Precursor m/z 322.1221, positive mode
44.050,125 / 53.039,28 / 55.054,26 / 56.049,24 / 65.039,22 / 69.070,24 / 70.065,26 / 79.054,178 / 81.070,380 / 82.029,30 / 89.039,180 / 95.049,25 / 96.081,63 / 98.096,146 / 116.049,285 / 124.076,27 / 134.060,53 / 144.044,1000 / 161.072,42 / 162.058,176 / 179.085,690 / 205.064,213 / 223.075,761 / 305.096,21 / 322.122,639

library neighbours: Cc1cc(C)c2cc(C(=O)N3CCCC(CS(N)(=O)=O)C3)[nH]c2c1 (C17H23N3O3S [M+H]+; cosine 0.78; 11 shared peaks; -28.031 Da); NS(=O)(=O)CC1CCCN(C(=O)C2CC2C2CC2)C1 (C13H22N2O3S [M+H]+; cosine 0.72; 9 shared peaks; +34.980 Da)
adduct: [M+H]+
candidate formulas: C9H18F3N3O6 (+0.2 ppm), C15H19N3O3S (+0.3 ppm), C14H21ClFNO4 (+1.6 ppm), C13H21FNO5P (+2.1 ppm), C12H17F6NO2 (-4.7 ppm); 27 CHNOPSFCl formulas within 5 ppm
formula: C15H19N3O3S
smiles: NS(=O)(=O)CC1CCCN(C(=O)c2cc3ccccc3[nH]2)C1
instrument: Orbitrap ID-X
collision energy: merged NCE 15/20/60
